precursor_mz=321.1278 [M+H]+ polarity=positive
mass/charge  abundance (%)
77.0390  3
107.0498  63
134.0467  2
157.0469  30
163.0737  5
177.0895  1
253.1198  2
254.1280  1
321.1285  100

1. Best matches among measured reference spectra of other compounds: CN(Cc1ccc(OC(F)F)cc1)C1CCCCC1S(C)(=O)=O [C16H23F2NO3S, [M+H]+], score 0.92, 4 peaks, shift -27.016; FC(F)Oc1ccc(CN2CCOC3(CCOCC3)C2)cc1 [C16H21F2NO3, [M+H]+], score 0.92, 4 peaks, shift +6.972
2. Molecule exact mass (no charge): 320.1197
3. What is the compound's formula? C14H14F2N6O
4. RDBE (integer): 10
5. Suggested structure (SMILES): CN(Cc1ccc(OC(F)F)cc1)c1nc(N)nc2nc[nH]c12
6. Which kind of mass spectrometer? Bruker timsTOF Pro 2
7. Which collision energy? stepped 20/40/60 eV
8. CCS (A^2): 172.7
